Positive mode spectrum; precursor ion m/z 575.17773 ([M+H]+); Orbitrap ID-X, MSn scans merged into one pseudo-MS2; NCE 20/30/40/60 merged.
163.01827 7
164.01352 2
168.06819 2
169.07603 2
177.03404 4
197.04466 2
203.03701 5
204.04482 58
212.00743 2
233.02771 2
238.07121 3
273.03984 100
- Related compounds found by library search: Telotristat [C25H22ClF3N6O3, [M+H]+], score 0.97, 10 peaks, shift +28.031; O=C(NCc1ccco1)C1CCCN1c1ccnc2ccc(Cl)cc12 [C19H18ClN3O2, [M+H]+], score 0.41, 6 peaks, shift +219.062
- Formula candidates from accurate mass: C27H26ClF3N6O3 (-0.4 ppm), C15H30ClF3N8O10 (-3.7 ppm), C26H29F2N6O3PS (-4.0 ppm); 378 CHNOPSFCl formulas within 5 ppm
- Write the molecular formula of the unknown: C27H26ClF3N6O3
- Assign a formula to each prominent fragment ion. 273.03984 C12H9ClF3N2+; 203.03701 C11H8ClN2+
- Name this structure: Telotristat ethyl
- SMILES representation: CCOC(=O)C(N)Cc1ccc(-c2cc(OC(c3ccc(Cl)cc3-n3ccc(C)n3)C(F)(F)F)nc(N)n2)cc1
